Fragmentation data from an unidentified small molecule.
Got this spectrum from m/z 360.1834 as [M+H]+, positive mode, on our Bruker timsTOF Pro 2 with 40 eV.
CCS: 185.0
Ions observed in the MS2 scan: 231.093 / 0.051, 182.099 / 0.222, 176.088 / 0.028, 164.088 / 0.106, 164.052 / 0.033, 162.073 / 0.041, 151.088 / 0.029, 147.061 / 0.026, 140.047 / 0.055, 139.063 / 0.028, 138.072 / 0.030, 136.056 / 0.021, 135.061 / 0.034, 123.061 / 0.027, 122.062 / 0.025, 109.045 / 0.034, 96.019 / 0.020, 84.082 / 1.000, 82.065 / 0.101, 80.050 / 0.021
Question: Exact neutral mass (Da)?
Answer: 359.1758
Question: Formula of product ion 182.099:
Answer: C10H13FNO+
Question: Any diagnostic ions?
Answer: 109.045 = fluorobenzyl; 84.082 = tetrahydropyridinium (piperidine type)
Question: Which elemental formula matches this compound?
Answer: C18H22FN5O2
Question: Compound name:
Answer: 2-(2-fluorophenyl)-4-[1-(piperidin-4-yl)-1H-1,2,3-triazole-4-carbonyl]morpholine
Question: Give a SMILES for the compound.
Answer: n1nc(C(=O)N2CCOC(c3ccccc3F)C2)cn1C1CCNCC1
